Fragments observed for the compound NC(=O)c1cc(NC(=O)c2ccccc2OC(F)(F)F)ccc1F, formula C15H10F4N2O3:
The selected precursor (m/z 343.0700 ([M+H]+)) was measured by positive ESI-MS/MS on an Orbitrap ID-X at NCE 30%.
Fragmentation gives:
mz,intensity,formula
326.043,994,C15H8F4NO3+
323.064,347,C15H10F3N2O3+
303.058,75,C15H9F2N2O3+
257.072,49,C14H10FN2O2+
240.045,139,C14H7FNO2+
214.066,42,C13H9FNO+
189.016,260,C8H4F3O2+
121.028,999,C7H5O2+
